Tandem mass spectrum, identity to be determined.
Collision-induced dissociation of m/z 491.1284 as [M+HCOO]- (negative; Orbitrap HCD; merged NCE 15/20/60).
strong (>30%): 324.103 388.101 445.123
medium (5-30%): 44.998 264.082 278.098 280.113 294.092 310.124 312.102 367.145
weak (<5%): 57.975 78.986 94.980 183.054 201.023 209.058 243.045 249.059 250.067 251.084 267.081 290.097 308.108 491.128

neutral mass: 446.1312
formula: C22H23FN2O5S
rdbe: 12
groups: amide, alcohol, aniline nitrogen, sulfonamide, benzene ring, furan, aryl fluoride
smiles: CNC(=O)c1c(-c2ccc(F)cc2)oc2cc(N(CCO)S(C)(=O)=O)c(C3CC3)cc12
name: Nesbuvir
